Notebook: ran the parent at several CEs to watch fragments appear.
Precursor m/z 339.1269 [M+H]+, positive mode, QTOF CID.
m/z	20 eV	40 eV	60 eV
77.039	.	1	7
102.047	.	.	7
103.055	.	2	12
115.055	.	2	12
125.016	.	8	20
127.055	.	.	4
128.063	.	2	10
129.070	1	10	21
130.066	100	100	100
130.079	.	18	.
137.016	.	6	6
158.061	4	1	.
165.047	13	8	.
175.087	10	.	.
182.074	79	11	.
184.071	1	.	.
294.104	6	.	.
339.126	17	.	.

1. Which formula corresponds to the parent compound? C20H19ClN2O
2. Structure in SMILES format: O=C(Cc1c[nH]c2ccccc12)NCC1(c2cccc(Cl)c2)CC1
